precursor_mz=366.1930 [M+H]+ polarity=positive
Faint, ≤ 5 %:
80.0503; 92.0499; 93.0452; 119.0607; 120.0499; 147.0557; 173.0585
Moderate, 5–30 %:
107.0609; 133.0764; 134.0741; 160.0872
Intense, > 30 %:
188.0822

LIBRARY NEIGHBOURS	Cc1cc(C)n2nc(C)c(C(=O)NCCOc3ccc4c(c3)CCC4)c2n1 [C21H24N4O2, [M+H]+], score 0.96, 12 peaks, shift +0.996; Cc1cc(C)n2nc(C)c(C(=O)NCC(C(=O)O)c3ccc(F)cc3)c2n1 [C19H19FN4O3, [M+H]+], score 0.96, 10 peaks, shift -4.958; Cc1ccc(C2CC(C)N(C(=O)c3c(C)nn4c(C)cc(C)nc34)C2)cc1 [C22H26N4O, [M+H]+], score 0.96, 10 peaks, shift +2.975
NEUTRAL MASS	365.1852
FORMULA	C20H23N5O2
FRAGMENTS	188.0822 C10H10N3O+, 160.0872 C9H10N3+, 133.0764 C8H9N2+
SMILES	Cc1cc(C)n2nc(C)c(C(=O)N3CCC(Oc4ccccn4)CC3)c2n1
INSTRUMENT	Bruker timsTOF Pro 2
COLLISION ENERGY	60 eV
CCS	187.2
